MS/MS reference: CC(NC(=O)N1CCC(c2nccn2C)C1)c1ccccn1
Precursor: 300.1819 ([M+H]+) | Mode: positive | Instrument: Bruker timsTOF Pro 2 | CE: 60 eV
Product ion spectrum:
77.039:2
78.034:22
83.061:4
95.061:12
106.066:100
109.077:5
120.069:2
121.077:3
123.093:38
133.077:2
135.093:3
152.119:3
